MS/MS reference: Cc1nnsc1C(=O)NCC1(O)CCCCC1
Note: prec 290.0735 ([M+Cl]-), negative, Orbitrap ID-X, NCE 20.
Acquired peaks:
m/z,Int. %,ion
70.9956,17,
154.0867,71,C8H12NO2-
254.0963,100,C11H16N3O2S-
